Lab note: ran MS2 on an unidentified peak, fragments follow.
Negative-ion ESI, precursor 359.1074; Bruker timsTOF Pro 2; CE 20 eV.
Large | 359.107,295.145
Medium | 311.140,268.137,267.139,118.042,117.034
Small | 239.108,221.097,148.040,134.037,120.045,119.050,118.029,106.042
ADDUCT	[M-H]-
FORMULA	C18H20N2O4S
GROUPS	sulfonamide, benzene ring
SMILES	CCOc1cccc(C(C)NS(=O)(=O)Cc2noc3ccccc23)c1
